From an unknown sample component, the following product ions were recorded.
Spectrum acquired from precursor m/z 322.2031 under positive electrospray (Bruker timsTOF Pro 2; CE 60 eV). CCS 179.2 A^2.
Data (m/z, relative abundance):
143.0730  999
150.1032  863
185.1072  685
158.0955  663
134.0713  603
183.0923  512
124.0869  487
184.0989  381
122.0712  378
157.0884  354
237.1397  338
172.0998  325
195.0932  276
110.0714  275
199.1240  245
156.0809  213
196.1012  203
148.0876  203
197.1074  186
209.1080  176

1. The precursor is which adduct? [M+H]+
2. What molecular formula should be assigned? C19H23N5
3. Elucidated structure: Cc1nc2ccccc2c(N2CCC(c3nncn3C)CC2)c1C
